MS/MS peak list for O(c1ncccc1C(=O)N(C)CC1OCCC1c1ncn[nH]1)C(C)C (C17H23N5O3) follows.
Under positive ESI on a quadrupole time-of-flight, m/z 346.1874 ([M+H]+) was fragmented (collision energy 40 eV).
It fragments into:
strong (>30%): 122.024 152.082
medium (5-30%): 94.029 110.071 122.072 124.087 135.056 183.125
weak (<5%): 108.057 124.040 134.071 164.070 165.114
